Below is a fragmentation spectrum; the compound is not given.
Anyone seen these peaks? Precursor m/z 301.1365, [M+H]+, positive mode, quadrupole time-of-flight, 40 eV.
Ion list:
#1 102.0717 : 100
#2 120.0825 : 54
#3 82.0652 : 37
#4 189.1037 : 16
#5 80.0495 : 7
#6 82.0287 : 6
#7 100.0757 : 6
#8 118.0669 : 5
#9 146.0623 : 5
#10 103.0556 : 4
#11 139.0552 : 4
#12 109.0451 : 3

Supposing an [M+H]+ ion, M works out to 301.1365 - 1.0073 = 300.1292 Da.
10 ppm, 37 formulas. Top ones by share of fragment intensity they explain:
C14H18F2N2O3 +2.2 ppm, 100%
C10H17FN8S +3.8 ppm, 100%
C17H17FN2O2 +6.1 ppm, 100%
Fragments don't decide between C14H18F2N2O3 and C10H17FN8S here. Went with C14H18F2N2O3 (+2.2 ppm, RDBE 6).
So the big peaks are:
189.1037 C8H14FN2O2+, loss of C6H5FO
120.0825 C5H11FNO+, loss of C9H8FNO2
102.0717 C5H9FN+, loss of C9H10FNO3
100.0757 C5H10NO+, loss of C9H9F2NO2
82.0652 C5H8N+, loss of C9H11F2NO3
82.0287 C4H4NO+, loss of C10H15F2NO2
80.0495 C5H6N+, loss of C9H13F2NO3
Which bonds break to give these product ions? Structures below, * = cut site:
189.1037 *CCNC(=O)N1CC(F)CC1CO
120.0825 *N1CC(F)CC1CO
102.0717 *CC1CC(F)CN1*
100.0757 *C1CC(CO)N(*)C1
The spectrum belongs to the C14H18F2N2O3 compound O=C(NCCOc1cccc(F)c1)N1CC(F)CC1CO.
